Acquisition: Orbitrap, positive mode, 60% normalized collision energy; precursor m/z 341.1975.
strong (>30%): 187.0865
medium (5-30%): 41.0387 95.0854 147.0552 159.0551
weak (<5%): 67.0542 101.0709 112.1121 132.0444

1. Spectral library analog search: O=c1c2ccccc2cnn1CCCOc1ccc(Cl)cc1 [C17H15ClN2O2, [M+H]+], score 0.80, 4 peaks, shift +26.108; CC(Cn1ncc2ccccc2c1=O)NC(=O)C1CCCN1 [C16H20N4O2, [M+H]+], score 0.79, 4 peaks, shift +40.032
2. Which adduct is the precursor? [M+H]+
3. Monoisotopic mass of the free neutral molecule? 340.1899
4. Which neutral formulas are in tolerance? C10H26FN8O2P (+0.5 ppm), C19H24N4O2 (+0.9 ppm), C16H33FO2S2 (-1.1 ppm), C18H29ClN2O2 (-4.5 ppm); 19 CHNOPSFCl formulas within 5 ppm
5. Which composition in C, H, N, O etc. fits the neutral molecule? C19H24N4O2
6. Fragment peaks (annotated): 187.0865 C11H11N2O+; 159.0551 C9H7N2O+; 147.0552 C8H7N2O+; 112.1121 C7H14N+; 95.0854 C7H11+; 41.0387 C3H5+
7. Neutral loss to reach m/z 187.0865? C8H14N2O
8. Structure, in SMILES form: CC(Cn1ncc2ccccc2c1=O)NC(=O)NC1CC2CCC1C2
